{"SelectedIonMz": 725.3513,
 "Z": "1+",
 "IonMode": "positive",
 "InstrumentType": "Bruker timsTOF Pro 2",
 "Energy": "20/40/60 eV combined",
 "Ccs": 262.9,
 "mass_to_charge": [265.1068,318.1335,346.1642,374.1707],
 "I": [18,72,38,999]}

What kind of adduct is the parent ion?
[2M+Na]+
So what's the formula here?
C18H21N7O
Fragmentation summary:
374.1707 C18H21N7NaO+
Structural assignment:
Cn1cnc2cc(C(=O)N3CCCC3Cn3cc(C4CC4)nn3)cnc21
